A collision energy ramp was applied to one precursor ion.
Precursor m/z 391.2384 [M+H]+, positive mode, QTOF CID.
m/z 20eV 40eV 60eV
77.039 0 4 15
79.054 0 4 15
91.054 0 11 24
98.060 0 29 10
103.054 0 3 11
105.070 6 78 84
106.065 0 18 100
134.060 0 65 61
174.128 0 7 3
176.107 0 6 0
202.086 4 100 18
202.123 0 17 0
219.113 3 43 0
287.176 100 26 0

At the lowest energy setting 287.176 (C17H23N2O2+) is the base peak; at the highest, 106.065 (C7H8N+) is.
Q: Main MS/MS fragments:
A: 287.176 C17H23N2O2+; 219.113 C12H15N2O2+; 202.123 C13H16NO+; 202.086 C12H12NO2+; 134.060 C8H8NO+; 106.065 C7H8N+; 105.070 C8H9+; 103.054 C8H7+
Q: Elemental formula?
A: C25H30N2O2
Q: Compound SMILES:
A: CC(c1ccccc1)N(C(=O)c1ccc(CN2CCCC2=O)cc1)C1CCCC1
